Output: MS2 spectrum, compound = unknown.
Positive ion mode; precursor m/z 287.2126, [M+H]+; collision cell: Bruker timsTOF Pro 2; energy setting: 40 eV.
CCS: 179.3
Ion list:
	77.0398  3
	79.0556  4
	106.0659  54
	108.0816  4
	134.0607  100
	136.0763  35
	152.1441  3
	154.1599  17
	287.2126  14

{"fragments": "154.1599 C10H20N+, 136.0763 C8H10NO+, 134.0607 C8H8NO+, 106.0659 C7H8N+, 79.0556 C6H7+", "formula": "C18H26N2O", "rdbe": "7", "groups": "amide, pyridine, piperidine", "smiles": "Cc1ccc(C(=O)N2CCC(C3CCCC3)CC2)c(C)n1"}
